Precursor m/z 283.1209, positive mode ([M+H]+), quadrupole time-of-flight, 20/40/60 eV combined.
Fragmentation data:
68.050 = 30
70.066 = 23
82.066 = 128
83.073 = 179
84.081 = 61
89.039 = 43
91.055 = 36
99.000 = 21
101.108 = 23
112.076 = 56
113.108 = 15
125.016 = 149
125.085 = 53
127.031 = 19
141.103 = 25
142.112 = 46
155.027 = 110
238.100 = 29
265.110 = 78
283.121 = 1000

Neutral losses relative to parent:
H2O (water) to 265.110
What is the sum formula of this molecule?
C14H19ClN2O2
Functional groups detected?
amide, primary amine, benzene ring, pyrrolidine, aryl chloride
Give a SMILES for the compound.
Cc1cc(OCC(=O)N2CCC(CN)C2)ccc1Cl
